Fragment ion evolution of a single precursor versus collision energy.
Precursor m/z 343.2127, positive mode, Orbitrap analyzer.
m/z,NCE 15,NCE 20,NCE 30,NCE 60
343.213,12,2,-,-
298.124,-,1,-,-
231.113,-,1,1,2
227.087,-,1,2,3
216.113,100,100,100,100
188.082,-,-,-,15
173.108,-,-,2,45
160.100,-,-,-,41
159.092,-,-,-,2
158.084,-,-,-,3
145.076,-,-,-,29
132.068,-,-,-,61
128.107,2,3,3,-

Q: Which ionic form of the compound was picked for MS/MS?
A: [M+H]+
Q: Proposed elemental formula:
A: C19H26N4O2
Q: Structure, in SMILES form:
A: CCn1c(CCNC(=O)N2CCC3(CCO3)CC2)nc2ccccc21
